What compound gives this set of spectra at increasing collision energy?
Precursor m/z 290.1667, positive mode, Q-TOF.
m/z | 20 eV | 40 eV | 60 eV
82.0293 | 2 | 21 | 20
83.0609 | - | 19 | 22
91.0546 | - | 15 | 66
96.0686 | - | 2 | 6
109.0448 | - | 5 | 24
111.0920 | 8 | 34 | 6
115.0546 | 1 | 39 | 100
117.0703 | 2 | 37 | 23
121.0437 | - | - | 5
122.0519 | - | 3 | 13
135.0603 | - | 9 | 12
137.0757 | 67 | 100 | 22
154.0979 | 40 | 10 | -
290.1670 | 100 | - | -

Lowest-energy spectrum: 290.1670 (C16H21FN3O+) on top. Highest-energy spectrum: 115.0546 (C9H7+) on top.
Which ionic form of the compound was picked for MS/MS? [M+H]+. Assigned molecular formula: C16H20FN3O. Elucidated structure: n1c(CC)c(C(=O)NC(C)c2ccc(F)c(C)c2)cn1C.
